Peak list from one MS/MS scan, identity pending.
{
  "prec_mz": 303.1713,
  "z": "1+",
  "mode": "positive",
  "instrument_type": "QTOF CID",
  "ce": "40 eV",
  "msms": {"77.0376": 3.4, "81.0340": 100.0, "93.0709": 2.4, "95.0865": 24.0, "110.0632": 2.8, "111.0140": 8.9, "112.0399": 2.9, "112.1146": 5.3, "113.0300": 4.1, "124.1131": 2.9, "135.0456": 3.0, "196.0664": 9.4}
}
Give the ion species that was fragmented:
[M+H]+
Deduce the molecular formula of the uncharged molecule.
C17H22N2O3
Compound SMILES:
N1(Cc2ccco2)CC(C(=O)NC(C2CC2)C2CC2)CC1=O
